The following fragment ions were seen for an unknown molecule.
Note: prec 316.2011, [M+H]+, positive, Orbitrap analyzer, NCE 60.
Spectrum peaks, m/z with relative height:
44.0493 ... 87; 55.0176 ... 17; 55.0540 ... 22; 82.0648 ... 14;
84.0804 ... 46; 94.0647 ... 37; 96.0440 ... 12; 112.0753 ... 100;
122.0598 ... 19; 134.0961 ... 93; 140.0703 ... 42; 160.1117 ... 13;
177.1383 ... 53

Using [M+H]+, the arithmetic 316.2011 - 1.0073 gives 315.1938 Da for M.
Only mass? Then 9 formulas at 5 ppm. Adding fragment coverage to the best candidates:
C13H26ClN7 0.0 ppm, 67%
C8H23F2N9O2 -1.4 ppm, 57%
C11H22FN9O +2.2 ppm, 93%
C18H25N3O2 -2.7 ppm, 100%
C11H25N9S -4.9 ppm, 66%
Annotation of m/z 140.0703 as C7H10NO2+ requires C18H25N3O2; C11H22FN9O cannot supply it.
best_formula=C18H25N3O2 ppm_error=-2.7 rdbe=8
Fragments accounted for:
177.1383 C11H17N2+, loss of C7H9NO2
140.0703 C7H10NO2+, loss of C11H16N2
134.0961 C9H12N+, loss of C9H14N2O2
112.0753 C6H10NO+, loss of C12H16N2O
94.0647 C6H8N+, loss of C12H18N2O2
84.0804 C5H10N+, loss of C13H16N2O2; tetrahydropyridinium (piperidine type)
44.0493 C2H6N+, loss of C16H20N2O2
Give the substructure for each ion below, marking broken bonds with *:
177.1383 *N1CCC(Cc2cccnc2)CC1
140.0703 *C(=O)C1CCN(C)C(=O)C1
112.0753 *C1CCN(C)C(=O)C1
94.0647 *Cc1cccnc1
Answer: C18H25N3O2, CN1CCC(C(=O)N2CCC(Cc3cccnc3)CC2)CC1=O
